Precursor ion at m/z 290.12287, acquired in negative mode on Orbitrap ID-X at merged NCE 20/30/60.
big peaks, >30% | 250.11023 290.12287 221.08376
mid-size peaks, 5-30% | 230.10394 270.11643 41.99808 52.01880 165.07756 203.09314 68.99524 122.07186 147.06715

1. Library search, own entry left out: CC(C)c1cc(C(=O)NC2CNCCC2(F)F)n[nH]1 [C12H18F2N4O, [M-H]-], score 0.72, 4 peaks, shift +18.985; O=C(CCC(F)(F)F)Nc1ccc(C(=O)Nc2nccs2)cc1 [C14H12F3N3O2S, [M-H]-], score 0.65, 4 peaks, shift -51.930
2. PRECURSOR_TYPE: [M-H]-
3. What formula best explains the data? C11H16F3N5O
4. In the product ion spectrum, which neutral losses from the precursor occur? FH (hydrogen fluoride) to 270.11643
5. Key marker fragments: 41.99808 = cyanate
6. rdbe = 5
7. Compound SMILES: NCCC(NC(=O)c1n[nH]c2c1CNCC2)C(F)(F)F
